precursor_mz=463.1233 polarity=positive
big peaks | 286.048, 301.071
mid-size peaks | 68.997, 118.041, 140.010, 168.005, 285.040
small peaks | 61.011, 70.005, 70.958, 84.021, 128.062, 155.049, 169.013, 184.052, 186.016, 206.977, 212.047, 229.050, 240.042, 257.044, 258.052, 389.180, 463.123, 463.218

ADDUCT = [M+H]+
CANDIDATE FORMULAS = C22H22O11 (-0.4 ppm), C14H24ClFN4O10 (-1.0 ppm), C11H21ClF6N8OS (+1.8 ppm), C27H18N4O2S (+2.1 ppm); 181 CHNOPSFCl formulas within 5 ppm
FORMULA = C22H22O11
FRAGMENTS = 301.071 C16H13O6+, 286.048 C15H10O6+, 285.040 C15H9O6+
NEUTRAL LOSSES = C6H10O5 (an anhydrohexose) to 301.071
RDBE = 12
CLASS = Phenylpropanoids and polyketides / Isoflavonoids
GROUPS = phenol; alcohol; methoxy; glycoside; benzene ring
SMILES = C1(O)C(O)C(CO)OC(Oc2cc3occ(-c4ccc(O)cc4)c(=O)c3c(O)c2OC)C1O
NAME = Tectoridin
REPORTED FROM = Iris domestica, Iris tectorum, Pueraria montana, Iris spuria, among others
INSTRUMENT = Orbitrap ID-X, MSn scans merged into one pseudo-MS2
COLLISION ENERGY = NCE 15/20/40/60 merged
